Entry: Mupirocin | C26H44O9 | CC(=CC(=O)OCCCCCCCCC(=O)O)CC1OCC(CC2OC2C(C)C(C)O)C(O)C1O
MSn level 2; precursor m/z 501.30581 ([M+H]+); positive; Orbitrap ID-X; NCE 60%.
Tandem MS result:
30-100%	55.05394 [C4H7+], 67.05384 [C5H7+], 69.03308 [C4H5O+], 71.04873 [C4H7O+], 79.05378 [C6H7+], 81.03310 [C5H5O+], 81.06943 [C6H9+], 83.04871 [C5H7O+], 91.05383 [C7H7+], 93.06947 [C7H9+], 95.04872 [C6H7O+], 97.02799 [C5H5O2+], 97.06438 [C6H9O+], 105.06943 [C8H9+], 109.06437 [C7H9O+], 111.04363 [C6H7O2+]
